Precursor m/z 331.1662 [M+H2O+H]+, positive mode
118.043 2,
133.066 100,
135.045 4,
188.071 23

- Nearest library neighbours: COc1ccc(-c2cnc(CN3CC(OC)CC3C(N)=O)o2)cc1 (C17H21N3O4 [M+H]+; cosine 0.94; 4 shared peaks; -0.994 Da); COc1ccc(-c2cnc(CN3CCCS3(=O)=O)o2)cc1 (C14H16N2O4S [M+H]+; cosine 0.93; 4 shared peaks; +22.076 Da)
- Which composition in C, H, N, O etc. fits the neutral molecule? C18H20N2O3
- Can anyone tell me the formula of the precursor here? C18H23N2O4+
- Groups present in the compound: amide, methoxy, benzene ring, pyridine
- Canonical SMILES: COc1ccccc1C1CC1C(=O)Nc1cn(C)c(=O)cc1C
- MS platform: Bruker timsTOF Pro 2
- Which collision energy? 40 eV
- Collision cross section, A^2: 184.2
